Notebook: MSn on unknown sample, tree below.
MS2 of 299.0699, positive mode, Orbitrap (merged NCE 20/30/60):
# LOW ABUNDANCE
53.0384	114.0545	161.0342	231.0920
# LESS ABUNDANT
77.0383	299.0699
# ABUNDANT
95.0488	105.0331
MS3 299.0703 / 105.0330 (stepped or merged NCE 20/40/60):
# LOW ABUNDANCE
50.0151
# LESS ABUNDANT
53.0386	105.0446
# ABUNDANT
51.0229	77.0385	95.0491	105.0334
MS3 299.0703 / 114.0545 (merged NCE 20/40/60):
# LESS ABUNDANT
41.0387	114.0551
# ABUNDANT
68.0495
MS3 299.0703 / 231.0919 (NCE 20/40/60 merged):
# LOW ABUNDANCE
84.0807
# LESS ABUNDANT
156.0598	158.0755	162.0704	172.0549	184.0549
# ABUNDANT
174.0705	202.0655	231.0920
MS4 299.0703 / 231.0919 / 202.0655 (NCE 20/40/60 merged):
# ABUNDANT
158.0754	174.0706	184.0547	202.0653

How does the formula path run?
C12H15N2O5S+, minus C5H10N2O4S gives C7H5O+
Question: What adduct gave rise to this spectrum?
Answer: [M+H]+
Question: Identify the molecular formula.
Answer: C12H14N2O5S
Question: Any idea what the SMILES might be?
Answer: C1C(S(=O)(=O)NCC(=O)O)CN1C(=O)c1ccccc1
